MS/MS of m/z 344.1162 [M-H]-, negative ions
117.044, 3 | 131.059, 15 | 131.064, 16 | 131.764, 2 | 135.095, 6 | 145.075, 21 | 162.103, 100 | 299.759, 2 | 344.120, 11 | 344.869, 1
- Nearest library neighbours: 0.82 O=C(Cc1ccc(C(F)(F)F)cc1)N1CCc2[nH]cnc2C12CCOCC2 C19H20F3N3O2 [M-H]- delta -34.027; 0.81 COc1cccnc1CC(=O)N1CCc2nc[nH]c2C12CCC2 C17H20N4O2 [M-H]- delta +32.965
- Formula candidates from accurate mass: C16H24FNO2S2 (+0.7 ppm), C15H24Cl2F3N (-0.9 ppm), C18H20ClN3O2 (-2.7 ppm); 63 CHNOPSFCl formulas within 10 ppm
- Which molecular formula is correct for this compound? C18H20ClN3O2
- Which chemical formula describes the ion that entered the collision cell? C18H19ClN3O2-
- Formula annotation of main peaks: 162.103 C9H12N3-; 145.075 C9H9N2-; 131.059 C8H7N2-
- Structure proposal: COc1ccc(Cl)cc1CC(=O)N1CCc2nc[nH]c2C12CCC2
- Which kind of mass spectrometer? Bruker timsTOF Pro 2
- Collision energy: 20/40/60 eV combined
- Collision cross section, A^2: 200.4
